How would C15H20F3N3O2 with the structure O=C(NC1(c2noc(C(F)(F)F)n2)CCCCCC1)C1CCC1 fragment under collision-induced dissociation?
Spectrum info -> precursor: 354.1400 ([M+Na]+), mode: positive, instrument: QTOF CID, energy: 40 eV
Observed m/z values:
112.1133:999[C7H14N+] 95.0852:51[C7H11+] 93.0710:24
